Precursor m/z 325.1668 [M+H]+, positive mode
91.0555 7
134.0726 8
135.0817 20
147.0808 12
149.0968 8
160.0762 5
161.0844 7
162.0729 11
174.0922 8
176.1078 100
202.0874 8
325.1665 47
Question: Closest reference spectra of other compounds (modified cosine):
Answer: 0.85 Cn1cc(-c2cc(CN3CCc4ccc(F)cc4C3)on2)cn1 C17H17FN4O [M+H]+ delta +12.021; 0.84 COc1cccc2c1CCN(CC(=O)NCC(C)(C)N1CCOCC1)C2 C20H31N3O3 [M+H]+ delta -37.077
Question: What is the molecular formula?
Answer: C18H20N4O2
Question: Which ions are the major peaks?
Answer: 176.1078 C11H14NO+; 147.0808 C10H11O+; 135.0817 C9H11O+
Question: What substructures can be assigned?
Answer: methoxy, tertiary amine, benzene ring, pyrazole
Question: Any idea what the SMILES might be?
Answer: COc1ccc2c(c1)CN(Cc1cc(-c3cnn(C)c3)no1)CC2
Question: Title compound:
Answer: 7-methoxy-2-{[3-(1-methyl-1H-pyrazol-4-yl)-1,2-oxazol-5-yl]methyl}-1,2,3,4-tetrahydroisoquinoline
Question: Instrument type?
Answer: Bruker timsTOF Pro 2
Question: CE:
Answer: stepped 20/40/60 eV
Question: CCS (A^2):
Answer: 186.2
